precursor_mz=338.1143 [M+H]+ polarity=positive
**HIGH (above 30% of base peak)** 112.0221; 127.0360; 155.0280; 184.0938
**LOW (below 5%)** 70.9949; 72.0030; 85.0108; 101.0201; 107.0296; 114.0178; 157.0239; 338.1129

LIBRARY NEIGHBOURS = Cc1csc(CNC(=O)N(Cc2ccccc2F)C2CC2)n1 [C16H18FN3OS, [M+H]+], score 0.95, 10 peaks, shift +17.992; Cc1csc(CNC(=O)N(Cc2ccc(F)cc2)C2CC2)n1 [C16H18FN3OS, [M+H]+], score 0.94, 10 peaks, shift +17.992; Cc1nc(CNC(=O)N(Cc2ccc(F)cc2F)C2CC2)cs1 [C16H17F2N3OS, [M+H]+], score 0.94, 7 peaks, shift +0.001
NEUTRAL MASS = 337.1060
CANDIDATE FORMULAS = C11H12F5N7 (-1.2 ppm), C16H17F2N3OS (+2.9 ppm), C10H19N5O6S (+4.2 ppm), C18H18ClF2NO (+7.5 ppm), C14H17FN5O2P (-10.0 ppm); 71 CHNOPSFCl formulas within 10 ppm
FORMULA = C16H17F2N3OS
RDBE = 9
SMILES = Cc1cnc(CNC(=O)N(Cc2ccc(F)cc2F)C2CC2)s1
INSTRUMENT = Bruker timsTOF Pro 2
COLLISION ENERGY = 20/40/60 eV combined
CCS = 175.6
